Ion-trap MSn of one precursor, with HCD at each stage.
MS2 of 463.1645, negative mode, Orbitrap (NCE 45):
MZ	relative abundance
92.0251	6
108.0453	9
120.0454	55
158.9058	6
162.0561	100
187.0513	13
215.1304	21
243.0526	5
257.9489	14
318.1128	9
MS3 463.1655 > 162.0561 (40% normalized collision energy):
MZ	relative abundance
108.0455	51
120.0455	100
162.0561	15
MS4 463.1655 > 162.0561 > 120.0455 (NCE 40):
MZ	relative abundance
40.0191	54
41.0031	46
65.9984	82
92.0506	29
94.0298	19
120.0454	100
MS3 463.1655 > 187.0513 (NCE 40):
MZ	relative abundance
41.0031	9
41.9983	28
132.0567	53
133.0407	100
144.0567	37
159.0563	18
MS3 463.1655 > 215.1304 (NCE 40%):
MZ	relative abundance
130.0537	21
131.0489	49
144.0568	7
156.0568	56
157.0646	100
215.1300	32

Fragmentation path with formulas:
C24H24ClN6O2- -(C15H16ClN5)-> C9H8NO2- -(C2H2O)-> C7H6NO-
Precursor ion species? [M-H]-. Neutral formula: C24H25ClN6O2. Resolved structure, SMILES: C(=C)C(=O)Nc1cccc(Oc2nc(Nc3ccc(N4CCN(C)CC4)cc3)ncc2Cl)c1.
